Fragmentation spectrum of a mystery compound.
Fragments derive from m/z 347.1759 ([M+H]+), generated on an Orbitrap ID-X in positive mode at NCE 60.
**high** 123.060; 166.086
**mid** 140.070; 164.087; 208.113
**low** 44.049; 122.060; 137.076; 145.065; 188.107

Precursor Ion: C19H24FN2O3+
Fragments: 208.113 C12H15FNO+, 166.086 C9H12NO2+, 164.087 C10H11FN+, 140.070 C7H10NO2+, 123.060 C8H8F+, 44.049 C2H6N+
Formula: C19H23FN2O3
Rdbe: 9
Smiles: COc1cc(C)n(CCNC(=O)CCc2ccc(F)c(C)c2)c(=O)c1
